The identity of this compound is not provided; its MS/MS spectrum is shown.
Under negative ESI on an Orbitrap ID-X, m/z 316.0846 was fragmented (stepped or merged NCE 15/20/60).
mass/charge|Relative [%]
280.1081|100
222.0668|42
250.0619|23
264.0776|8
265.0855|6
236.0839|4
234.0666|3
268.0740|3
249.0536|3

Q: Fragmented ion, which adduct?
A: [M+Cl]-
Q: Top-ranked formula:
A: C16H15N3O2
Q: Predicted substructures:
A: methoxy, aniline nitrogen, benzene ring, pyrimidine
Q: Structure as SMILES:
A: COc1cc2ncnc(Nc3ccccc3)c2cc1OC
